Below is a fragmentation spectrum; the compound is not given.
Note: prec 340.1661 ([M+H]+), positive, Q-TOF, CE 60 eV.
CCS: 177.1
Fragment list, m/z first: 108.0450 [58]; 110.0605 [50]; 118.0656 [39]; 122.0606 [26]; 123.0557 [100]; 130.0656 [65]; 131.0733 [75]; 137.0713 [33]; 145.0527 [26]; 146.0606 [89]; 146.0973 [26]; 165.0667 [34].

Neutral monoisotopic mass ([M+H]+): 340.1661 - 1.0073 = 339.1588 Da
Against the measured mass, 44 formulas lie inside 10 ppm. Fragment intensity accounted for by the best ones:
C12H21N9OS -0.5 ppm, 100%
C19H21N3O3 +1.6 ppm, 100%
C16H22FN3O4 -1.8 ppm, 100%
C14H22ClN7O +4.1 ppm, 100%
Equal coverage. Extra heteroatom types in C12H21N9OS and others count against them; C19H21N3O3 stands (+1.6 ppm, RDBE 11).
Can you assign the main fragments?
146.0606 C9H8NO+, loss of C10H14N2O2
131.0733 C9H9N+, loss of C10H13N2O3
130.0656 C9H8N+, loss of C10H14N2O3; indolylmethyl (quinolinium)
123.0557 C6H7N2O+, loss of C13H15NO2
108.0450 C6H6NO+, loss of C13H16N2O2
Cleavage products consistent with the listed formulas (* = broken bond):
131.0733 *Cc1c[nH]c2cccc(*)c12
130.0656 *Cc1c[nH]c2cccc(*)c12
123.0557 *NCc1ccncc1O*
108.0450 *c1ccncc1OC
Confirmed: CCOc1cccc2[nH]cc(CC(=O)NCc3ccncc3OC)c12 (C19H21N3O3).
